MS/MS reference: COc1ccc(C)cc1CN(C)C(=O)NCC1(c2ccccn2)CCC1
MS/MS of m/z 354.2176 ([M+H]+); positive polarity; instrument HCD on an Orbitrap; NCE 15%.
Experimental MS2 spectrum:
135.0804	17	C9H11O+
166.1227	100	C10H16NO+
189.1023	62	C11H13N2O+
354.2171	12	C21H28N3O2+
